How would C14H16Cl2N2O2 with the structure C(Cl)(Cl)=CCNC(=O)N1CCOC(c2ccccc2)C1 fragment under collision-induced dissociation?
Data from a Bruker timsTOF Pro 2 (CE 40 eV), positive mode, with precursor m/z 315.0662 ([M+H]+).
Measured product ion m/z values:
77.040; 39
91.055; 252
93.070; 93
103.055; 163
105.071; 537
108.962; 196
117.058; 165
117.071; 223
118.066; 324
119.074; 402
119.086; 77
120.082; 746
127.055; 64
128.063; 175
129.071; 536
130.066; 184
131.074; 215
144.081; 165
146.097; 544
164.107; 999
